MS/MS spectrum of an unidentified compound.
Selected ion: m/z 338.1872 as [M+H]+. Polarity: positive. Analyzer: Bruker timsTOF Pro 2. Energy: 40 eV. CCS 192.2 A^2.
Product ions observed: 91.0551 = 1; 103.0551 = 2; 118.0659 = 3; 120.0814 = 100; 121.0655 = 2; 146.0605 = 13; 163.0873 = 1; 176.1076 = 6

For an [M+H]+ ion, the uncharged species has mass 338.1872 - 1.0073 = 337.1799 Da.
formula_candidates=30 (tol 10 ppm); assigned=C20H23N3O2; error=+2.7 ppm; rdbe=11
Annotated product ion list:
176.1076 C11H14NO+, loss of C9H10N2O
146.0605 C9H8NO+, loss of C11H16N2O
120.0814 C8H10N+, loss of C12H14N2O2
Structural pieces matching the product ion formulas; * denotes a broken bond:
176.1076 *C(C)c1ccc(NC(=O)CC)cc1
146.0605 *C(=O)N1Cc2ccccc2C1
120.0814 *N1Cc2ccccc2C1
Conclusion: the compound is CCC(=O)Nc1ccc(C(C)NC(=O)N2Cc3ccccc3C2)cc1, formula C20H23N3O2.
